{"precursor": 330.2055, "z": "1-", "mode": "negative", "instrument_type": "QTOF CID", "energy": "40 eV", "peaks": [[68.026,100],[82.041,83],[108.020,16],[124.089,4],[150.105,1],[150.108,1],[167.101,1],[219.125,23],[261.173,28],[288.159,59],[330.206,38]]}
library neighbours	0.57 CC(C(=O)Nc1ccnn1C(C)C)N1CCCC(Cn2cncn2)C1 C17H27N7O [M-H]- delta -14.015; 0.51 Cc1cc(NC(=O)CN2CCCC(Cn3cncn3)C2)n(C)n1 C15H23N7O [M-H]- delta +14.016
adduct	[M-H]-
neutral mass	331.2121
formula	C16H25N7O
fragments	288.159 C13H18N7O-, 261.173 C14H21N4O-, 219.125 C11H15N4O-, 82.041 C3H4N3-, 68.026 C2H2N3-
neutral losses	C3H6 (propene) to 288.159
smiles	CC(C)n1nccc1NC(=O)CN1CCCC(Cn2cncn2)C1
